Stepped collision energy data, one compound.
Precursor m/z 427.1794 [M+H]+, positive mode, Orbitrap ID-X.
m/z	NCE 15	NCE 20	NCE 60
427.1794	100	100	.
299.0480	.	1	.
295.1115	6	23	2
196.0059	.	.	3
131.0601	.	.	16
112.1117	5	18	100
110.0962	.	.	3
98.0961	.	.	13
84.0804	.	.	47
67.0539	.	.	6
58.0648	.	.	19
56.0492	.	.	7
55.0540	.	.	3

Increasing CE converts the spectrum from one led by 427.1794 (C22H27N4O3S+) to one led by 112.1117 (C7H14N+).
formula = C22H26N4O3S
smiles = CCN1CCCC1CNS(=O)(=O)c1ccccc1-c1nc(-c2ccc(C)cc2)no1
name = N-[(1-ETHYLPYRROLIDIN-2-YL)METHYL]-2-[3-(4-METHYLPHENYL)-1,2,4-OXADIAZOL-5-YL]BENZENE-1-SULFONAMIDE
